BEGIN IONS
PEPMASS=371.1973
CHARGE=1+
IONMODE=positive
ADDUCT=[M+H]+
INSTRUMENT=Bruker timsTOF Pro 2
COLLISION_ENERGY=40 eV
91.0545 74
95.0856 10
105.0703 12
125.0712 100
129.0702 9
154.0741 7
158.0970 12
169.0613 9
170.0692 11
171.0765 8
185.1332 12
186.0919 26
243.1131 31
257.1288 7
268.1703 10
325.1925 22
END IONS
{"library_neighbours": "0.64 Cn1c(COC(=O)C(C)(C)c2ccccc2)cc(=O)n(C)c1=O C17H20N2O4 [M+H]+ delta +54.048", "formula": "C21H26N2O4", "diagnostic_ions": "91.0545 = benzyl/tropylium", "groups": "ester; benzene ring; pyrimidine", "smiles": "Cn1c(COC(=O)C2(Cc3ccccc3)CCCCC2)cc(=O)n(C)c1=O"}
